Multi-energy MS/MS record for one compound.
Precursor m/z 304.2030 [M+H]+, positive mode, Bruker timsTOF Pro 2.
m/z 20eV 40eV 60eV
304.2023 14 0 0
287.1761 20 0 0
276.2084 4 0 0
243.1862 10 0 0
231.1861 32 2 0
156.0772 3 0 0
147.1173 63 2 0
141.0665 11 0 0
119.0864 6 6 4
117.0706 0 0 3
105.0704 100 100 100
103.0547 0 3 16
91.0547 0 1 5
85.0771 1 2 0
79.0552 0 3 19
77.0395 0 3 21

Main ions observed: 287.1761 C17H23N2O2+; 231.1861 C15H23N2+; 147.1173 C11H15+; 141.0665 C6H9N2O2+; 105.0704 C8H9+; 103.0547 C8H7+; 79.0552 C6H7+; 77.0395 C6H5+
Formula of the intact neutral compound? C17H25N3O2
Title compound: 2-(4-{[2-(2-methylpropyl)phenyl]methyl}-2-oxopiperazin-1-yl)acetamide
Best-matching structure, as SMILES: CC(C)Cc1ccccc1CN1CCN(CC(N)=O)C(=O)C1
